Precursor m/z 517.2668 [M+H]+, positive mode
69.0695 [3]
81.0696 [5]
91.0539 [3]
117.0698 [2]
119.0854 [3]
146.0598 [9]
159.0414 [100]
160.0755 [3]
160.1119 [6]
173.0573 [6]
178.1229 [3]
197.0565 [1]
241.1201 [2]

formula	C29H35F3N2O3
fragments	173.0573 C9H8F3+, 160.1119 C11H14N+, 159.0414 C8H6F3+, 81.0696 C6H9+, 69.0695 C5H9+
class	Trifluoromethylbenzenes
groups	carboxylic acid, tertiary amine, benzene ring, trifluoromethyl
smiles	CCc1cc(C(C)=NOCc2ccc(C3CCCCC3)c(C(F)(F)F)c2)ccc1CN1CC(C(=O)O)C1
name	Siponimod
instrument	Orbitrap ID-X
collision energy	NCE 60
